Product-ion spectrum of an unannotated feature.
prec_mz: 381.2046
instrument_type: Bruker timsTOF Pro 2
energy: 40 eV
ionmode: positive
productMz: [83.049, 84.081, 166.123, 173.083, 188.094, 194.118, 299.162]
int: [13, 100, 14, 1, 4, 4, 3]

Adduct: [M+H]+
Formula: C20H24N6O2
Groups: amide, piperidine, pyrazole, pyrimidine
Smiles: Cc1cc(C)n2ncc(-c3noc(C4CCCCN4C(=O)C4CC4C)n3)c2n1
